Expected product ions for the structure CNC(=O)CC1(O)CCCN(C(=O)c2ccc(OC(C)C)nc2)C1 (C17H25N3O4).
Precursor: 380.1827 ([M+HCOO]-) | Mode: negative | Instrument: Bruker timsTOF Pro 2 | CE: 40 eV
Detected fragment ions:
121.0156, 5
134.0229, 8
162.0419, 4
201.0664, 35
217.0615, 16
217.0659, 5
218.0678, 24
218.0734, 9
218.0785, 3
219.0763, 7
243.1129, 4
261.1255, 100
Ion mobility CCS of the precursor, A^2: 194.0
